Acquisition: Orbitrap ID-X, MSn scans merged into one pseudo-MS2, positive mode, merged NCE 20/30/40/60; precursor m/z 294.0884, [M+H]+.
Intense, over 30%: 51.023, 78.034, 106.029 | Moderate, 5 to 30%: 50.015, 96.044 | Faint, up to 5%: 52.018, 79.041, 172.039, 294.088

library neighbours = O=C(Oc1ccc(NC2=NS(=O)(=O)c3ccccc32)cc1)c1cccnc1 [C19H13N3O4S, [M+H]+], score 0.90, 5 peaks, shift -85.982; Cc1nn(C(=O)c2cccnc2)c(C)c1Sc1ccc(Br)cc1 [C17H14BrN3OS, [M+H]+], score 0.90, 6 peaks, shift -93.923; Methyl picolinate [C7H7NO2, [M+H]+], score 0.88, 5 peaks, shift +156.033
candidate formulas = C10H17Cl2N5O (+0.4 ppm), C9H16F4NO3P (+2.5 ppm), C16H11N3O3 (+3.7 ppm); 20 CHNOPSFCl formulas within 5 ppm
formula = C16H11N3O3
fragments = 106.029 C6H4NO+, 78.034 C5H4N+
groups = amide, benzene ring, pyridine
smiles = O=C(NN=Cc1coc2ccccc2c1=O)c1cccnc1
name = STAT5 Inhibitor
